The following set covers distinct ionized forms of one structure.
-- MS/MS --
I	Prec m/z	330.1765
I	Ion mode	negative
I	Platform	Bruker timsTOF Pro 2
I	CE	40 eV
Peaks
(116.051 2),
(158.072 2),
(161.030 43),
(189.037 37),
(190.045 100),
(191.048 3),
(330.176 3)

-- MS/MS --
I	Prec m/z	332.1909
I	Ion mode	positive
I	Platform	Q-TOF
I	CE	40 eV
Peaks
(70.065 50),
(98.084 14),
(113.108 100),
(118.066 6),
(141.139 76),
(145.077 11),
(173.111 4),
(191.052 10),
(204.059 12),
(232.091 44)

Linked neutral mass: 331.1838 from 330.1765 as [M-H]-, 331.1836 from 332.1909 as [M+H]+
FORMULA: C17H25N5S
FRAGMENTS: from the [M-H]- precursor, 190.045 C9H8N3S-; 189.037 C9H7N3S-
NAME: 1-methyl-4-(3-{[5-(4-methylphenyl)-4H-1,2,4-triazol-3-yl]sulfanyl}propyl)piperazine
SMILES: Cc1ccc(-c2nnc(SCCCN3CCN(C)CC3)[nH]2)cc1
